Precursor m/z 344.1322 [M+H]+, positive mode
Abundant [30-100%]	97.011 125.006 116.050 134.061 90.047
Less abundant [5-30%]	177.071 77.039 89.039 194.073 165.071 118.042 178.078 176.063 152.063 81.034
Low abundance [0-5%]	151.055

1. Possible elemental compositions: C11H23ClFN5O2S (+1.2 ppm), C19H21NO3S (+2.1 ppm), C18H24Cl2FN (-6.0 ppm), C12H26NO6PS (+9.0 ppm); 63 CHNOPSFCl formulas within 10 ppm
2. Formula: C19H21NO3S
3. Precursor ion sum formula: C19H22NO3S+
4. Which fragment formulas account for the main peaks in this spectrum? 134.061 C8H8NO+, 125.006 C6H5OS+, 118.042 C8H6O+, 116.050 C8H6N+, 97.011 C5H5S+, 90.047 C7H6+, 89.039 C7H5+, 77.039 C6H5+
5. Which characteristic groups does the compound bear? amide; sulfone; benzene ring
6. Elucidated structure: O=C(NC1CCCC1)c1ccccc1CS(=O)(=O)c1ccccc1
7. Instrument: Bruker timsTOF Pro 2
8. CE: 60 eV
9. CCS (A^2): 179.4
